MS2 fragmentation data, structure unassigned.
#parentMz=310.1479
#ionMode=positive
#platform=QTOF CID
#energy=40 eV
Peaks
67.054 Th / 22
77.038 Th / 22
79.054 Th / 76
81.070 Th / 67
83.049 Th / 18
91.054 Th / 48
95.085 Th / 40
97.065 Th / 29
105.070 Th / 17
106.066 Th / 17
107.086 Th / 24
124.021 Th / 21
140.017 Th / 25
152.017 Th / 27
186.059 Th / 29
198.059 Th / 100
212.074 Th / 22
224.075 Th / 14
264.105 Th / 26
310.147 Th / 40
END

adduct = [M+H]+
formula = C16H23NO3S
groups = sulfone, aniline nitrogen, benzene ring, piperidine
smiles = C1COCC12CCCN(c1ccccc1S(=O)(=O)CC)C2
name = 7-[2-(ethanesulfonyl)phenyl]-2-oxa-7-azaspiro[4.5]decane
